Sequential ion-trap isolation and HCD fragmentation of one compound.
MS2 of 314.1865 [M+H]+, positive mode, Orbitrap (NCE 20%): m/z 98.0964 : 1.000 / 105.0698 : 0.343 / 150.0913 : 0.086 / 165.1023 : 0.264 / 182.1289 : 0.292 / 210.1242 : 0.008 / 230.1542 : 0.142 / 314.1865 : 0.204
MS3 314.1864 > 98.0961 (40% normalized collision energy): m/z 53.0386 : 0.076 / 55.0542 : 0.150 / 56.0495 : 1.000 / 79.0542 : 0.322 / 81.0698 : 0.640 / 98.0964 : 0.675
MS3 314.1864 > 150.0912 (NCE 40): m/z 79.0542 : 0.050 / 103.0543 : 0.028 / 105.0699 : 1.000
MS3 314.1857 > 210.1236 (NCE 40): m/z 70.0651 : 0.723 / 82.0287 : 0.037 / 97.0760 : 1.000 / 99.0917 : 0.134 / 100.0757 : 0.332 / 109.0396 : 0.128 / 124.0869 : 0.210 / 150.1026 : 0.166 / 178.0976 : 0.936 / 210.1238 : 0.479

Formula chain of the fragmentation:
C18H24N3O2+ -(C12H12N2O2)-> C6H12N+
C18H24N3O2+ -(C9H12N2O)-> C9H12NO+
C18H24N3O2+ -(C8H8)-> C10H16N3O2+
FORMULA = C18H23N3O2
SMILES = Cc1noc(C2(NC(=O)Cc3ccccc3C)CCCCC2)n1
